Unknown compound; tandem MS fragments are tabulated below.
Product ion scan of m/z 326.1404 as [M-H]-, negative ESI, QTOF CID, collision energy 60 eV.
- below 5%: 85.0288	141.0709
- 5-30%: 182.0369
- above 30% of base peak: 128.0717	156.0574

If [M-H]- is correct, the neutral compound is 326.1404 + 1.0073 = 327.1477 Da.
Tolerance 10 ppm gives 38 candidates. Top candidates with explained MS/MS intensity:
C19H21NO4 +1.9 ppm, 100%
C13H22N5O3P +5.0 ppm, 100%
C12H18FN7O3 +6.6 ppm, 100%
C14H19F2N5O2 -9.2 ppm, 100%
Coverage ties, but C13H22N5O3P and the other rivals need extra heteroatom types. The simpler C19H21NO4 is right (+1.9 ppm; RDBE 10).
My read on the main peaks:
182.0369 C12H6O2-, loss of C7H14NO2
156.0574 C11H8O-, loss of C8H12NO3
128.0717 C6H10NO2-, loss of C13H10O2
85.0288 C4H5O2-, loss of C15H15NO2
For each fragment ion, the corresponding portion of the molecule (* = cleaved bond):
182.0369 *Oc1ccc2cccc(CC(*)=O)c2c1
156.0574 *c1cccc2ccc(OC)cc12
128.0717 *N1CCC(C)(C(=O)O)C1
Assigned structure COc1ccc2cccc(CC(=O)N3CCC(C)(C(=O)O)C3)c2c1; molecular formula C19H21NO4.
A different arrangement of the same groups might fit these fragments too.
